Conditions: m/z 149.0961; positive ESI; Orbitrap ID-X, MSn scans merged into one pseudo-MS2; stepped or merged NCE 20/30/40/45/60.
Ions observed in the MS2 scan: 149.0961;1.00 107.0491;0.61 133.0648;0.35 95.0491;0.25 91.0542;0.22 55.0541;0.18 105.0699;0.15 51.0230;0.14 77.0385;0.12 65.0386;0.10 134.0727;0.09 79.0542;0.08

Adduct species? [M+H]+
Determine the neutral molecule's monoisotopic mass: 148.0888
What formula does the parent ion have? C10H13O+
Which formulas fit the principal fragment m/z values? 133.0648 C9H9O+, 107.0491 C7H7O+, 105.0699 C8H9+, 91.0542 C7H7+, 77.0385 C6H5+
Fragment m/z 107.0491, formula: C7H7O+
Losses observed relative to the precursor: C3H6 (propene) to 107.0491
Anyone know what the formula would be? C10H12O
Calculate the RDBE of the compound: 5
Q: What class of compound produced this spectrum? Hydrocarbon derivatives / Tropones
Structure, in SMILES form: CC(C)c1cccc(=O)cc1
Compound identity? Nezukone
